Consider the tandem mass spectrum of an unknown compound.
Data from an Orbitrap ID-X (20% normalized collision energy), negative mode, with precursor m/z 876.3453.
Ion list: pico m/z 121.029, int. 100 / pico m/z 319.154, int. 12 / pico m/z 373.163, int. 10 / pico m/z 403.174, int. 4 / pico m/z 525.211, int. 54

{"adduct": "[M+HCOO]-", "formula": "C45H53NO14", "class": "Prenol lipids / Diterpenoids", "groups": "ester, amide, ketone, alcohol, benzene ring", "smiles": "CC=C(C)C(=O)NC(c1ccccc1)C(O)C(=O)OC1CC2(O)C(OC(=O)c3ccccc3)C3C4(OC(C)=O)COC4CC(O)C3(C)C(=O)C(OC(C)=O)C(=C1C)C2(C)C", "name": "Cephalomannine"}
